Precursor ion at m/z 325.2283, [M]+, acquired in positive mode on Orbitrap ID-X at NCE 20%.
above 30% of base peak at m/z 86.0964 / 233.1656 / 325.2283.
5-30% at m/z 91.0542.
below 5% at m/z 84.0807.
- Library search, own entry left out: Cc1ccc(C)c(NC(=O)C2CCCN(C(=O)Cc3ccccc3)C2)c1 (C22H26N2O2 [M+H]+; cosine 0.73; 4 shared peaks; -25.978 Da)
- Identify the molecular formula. C21H29N2O+
- Diagnostic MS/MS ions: 91.0542 = benzyl/tropylium
- Enter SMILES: CC[N+](CC)(CC(=O)Nc1c(C)cccc1C)Cc1ccccc1
- Which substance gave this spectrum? Denatonium
